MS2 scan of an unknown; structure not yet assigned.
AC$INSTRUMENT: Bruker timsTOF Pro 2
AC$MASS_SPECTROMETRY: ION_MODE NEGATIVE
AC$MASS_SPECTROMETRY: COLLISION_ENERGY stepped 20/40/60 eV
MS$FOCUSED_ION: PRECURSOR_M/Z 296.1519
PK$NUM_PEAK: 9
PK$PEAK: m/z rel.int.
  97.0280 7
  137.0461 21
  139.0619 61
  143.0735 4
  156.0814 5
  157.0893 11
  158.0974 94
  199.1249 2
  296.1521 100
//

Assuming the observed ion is [M-H]-, M is 296.1519 + 1.0073 = 297.1592 Da.
Candidates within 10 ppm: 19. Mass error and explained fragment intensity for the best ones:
C8H21ClFN9 -0.2 ppm, 100%
C16H19N5O +0.7 ppm, 100%
C16H27NS2 +2.3 ppm, 93%
C13H20FN5O2 -3.1 ppm, 100%
Parsimony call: C16H19N5O (+0.7 ppm, RDBE 10) beats C8H21ClFN9, which covers the fragments equally but needs more heteroatom kinds.
Sub-formulas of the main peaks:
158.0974 C11H12N-, loss of C5H6N4O
157.0893 C11H11N-, loss of C5H7N4O
156.0814 C11H10N-, loss of C5H8N4O
143.0735 C10H9N-, loss of C6H9N4O
139.0619 C5H7N4O-, loss of C11H11N
137.0461 C5H5N4O-, loss of C11H13N
97.0280 C3H3N3O-, loss of C13H15N2
Substructures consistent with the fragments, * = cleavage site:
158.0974 *Cc1cc2c(C)c(C)ccc2[nH]1
157.0893 *Cc1cc2c(C)c(C)ccc2[nH]1
156.0814 *Cc1cc2c(C)c(C)ccc2[nH]1
143.0735 *c1cc2c(C)c(C)ccc2[nH]1
Match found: C16H19N5O / Cc1ccc2[nH]c(CN3CCn4c(n[nH]c4=O)C3)cc2c1C
Caveat: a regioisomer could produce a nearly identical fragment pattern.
